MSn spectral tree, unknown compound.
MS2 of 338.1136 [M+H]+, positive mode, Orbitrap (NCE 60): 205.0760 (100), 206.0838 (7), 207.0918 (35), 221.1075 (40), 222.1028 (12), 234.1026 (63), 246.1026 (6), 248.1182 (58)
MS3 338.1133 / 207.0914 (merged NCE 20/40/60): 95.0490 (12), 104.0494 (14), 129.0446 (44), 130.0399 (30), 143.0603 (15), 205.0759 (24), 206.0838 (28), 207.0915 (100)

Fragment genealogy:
C18H16N3O4+, minus C4H5NO4 gives C14H11N2+
Question: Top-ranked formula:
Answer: C18H15N3O4
Question: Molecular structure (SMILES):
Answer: O=C(O)CC(Nc1nc(-c2ccccc2)nc2ccccc12)C(=O)O
